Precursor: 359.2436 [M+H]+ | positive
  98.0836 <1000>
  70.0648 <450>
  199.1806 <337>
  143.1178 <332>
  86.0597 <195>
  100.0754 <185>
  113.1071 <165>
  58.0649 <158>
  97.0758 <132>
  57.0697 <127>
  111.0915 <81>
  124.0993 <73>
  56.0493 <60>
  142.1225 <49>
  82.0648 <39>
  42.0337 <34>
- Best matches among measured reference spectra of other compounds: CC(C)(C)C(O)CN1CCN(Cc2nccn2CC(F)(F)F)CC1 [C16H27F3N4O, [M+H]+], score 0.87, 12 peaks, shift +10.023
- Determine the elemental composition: C20H30N4O2
- Which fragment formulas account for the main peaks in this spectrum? 199.1806 C11H23N2O+, 143.1178 C7H15N2O+, 98.0836 C5H10N2+, 86.0597 C4H8NO+, 70.0648 C4H8N+
- Deduced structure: Cc1ccc(-c2noc(CN3CCN(CC(O)C(C)(C)C)CC3)n2)cc1
- Compound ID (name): 3,3-dimethyl-1-(4-{[3-(4-methylphenyl)-1,2,4-oxadiazol-5-yl]methyl}piperazin-1-yl)butan-2-ol
- MS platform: Orbitrap ID-X
- Energy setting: NCE 60%
